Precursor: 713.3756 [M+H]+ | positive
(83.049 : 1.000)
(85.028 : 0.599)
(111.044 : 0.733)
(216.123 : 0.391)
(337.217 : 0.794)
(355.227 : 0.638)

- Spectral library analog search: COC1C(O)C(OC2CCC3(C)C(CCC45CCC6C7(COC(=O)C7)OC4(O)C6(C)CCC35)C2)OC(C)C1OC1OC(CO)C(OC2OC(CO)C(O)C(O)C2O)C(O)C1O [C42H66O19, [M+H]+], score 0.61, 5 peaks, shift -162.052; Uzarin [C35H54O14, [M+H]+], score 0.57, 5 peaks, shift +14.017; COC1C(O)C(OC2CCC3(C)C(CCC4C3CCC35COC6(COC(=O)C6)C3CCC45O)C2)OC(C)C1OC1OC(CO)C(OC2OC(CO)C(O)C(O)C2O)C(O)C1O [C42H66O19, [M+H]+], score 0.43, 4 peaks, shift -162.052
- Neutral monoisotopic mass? 712.3670
- Which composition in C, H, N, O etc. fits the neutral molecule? C36H56O14
- Major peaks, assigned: 355.227 C23H31O3+, 337.217 C23H29O2+, 111.044 C6H7O2+, 85.028 C4H5O2+, 83.049 C5H7O+
- Compound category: Steroid lactones
- Which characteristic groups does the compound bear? lactone; alcohol; methoxy; steroid-type tetracycle
- Give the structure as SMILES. COC1C(O)C(C)OC(OC2C(CO)OC(OC3CC(O)C4(C)C(CCC5C4CCC4(C)C(C6=CC(=O)OC6)CCC54O)C3)C(O)C2O)C1O
- Instrument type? Orbitrap ID-X
- Which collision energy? NCE 30%
